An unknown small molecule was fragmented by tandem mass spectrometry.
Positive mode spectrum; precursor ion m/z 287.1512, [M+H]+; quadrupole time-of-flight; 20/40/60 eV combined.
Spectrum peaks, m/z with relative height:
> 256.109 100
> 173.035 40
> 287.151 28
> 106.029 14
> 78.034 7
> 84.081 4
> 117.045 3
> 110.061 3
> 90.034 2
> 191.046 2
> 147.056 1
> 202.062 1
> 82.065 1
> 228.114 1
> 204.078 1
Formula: C15H18N4O2
Smiles: CNCC1CCCN1C(=O)c1cc(-c2ccncc2)on1
